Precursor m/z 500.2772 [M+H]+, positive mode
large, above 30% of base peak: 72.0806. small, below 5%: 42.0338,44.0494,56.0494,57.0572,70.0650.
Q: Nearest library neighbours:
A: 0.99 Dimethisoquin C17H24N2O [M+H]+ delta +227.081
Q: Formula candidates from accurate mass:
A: C28H33N7O2 (+0.7 ppm), C25H37ClF3N5 (+1.9 ppm), C23H41F4N3S2 (+4.2 ppm), C21H38FN9S2 (+4.7 ppm); 74 CHNOPSFCl formulas within 5 ppm
Q: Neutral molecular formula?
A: C28H33N7O2
Q: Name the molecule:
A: osimertinib
Q: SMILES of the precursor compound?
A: C=CC(=O)Nc1cc(Nc2nccc(-c3cn(C)c4ccccc34)n2)c(OC)cc1N(C)CCN(C)C
Q: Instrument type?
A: Orbitrap ID-X
Q: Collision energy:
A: NCE 60
